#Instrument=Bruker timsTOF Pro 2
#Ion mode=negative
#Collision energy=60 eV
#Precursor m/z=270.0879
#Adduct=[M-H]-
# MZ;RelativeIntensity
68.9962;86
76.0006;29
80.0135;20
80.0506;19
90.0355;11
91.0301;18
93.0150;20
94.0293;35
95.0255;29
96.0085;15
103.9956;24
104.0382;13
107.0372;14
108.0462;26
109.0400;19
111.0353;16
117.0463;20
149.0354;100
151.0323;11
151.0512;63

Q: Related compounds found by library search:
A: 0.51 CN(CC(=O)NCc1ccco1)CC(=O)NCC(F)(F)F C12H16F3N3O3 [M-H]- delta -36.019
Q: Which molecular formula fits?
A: C9H13F4N3O2
Q: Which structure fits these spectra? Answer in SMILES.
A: NC(=O)C1CC(F)CN1CC(=O)NCC(F)(F)F
